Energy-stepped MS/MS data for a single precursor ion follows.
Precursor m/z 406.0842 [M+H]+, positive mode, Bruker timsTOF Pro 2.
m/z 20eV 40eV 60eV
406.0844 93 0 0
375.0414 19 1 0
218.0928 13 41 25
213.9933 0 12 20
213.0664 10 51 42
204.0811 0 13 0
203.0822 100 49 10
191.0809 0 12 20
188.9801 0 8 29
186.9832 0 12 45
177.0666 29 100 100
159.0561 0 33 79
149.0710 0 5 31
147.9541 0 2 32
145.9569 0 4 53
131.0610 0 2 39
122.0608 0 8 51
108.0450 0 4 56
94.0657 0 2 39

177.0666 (C9H9N2O2+) becomes the base peak at high energy, while 203.0822 (C11H11N2O2+) holds that role at low energy.
Question: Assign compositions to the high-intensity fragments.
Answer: 375.0414 C17H13Cl2N4O2+, 218.0928 C11H12N3O2+, 213.9933 C8H6Cl2N3+, 203.0822 C11H11N2O2+, 186.9832 C7H5Cl2N2+, 177.0666 C9H9N2O2+, 159.0561 C9H7N2O+, 149.0710 C8H9N2O+
Question: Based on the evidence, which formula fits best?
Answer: C18H17Cl2N5O2
Question: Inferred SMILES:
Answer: c1(Cl)cc(Cl)cnc1N1CCN(C(=O)c2cc(C)nc3onc(C)c23)CC1
Question: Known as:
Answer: 1-(3,5-dichloropyridin-2-yl)-4-{3,6-dimethyl-[1,2]oxazolo[5,4-b]pyridine-4-carbonyl}piperazine
